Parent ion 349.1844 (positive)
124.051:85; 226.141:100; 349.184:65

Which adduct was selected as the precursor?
[M+H]+
Neutral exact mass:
348.1762
Molecular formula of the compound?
C18H22F2N4O
What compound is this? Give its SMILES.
Fc1cc(F)ccc1CCC1CCN(C(=O)Nc2ccnn2C)CC1
Instrument:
Bruker timsTOF Pro 2
Energy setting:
20 eV
Collision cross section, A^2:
192.8
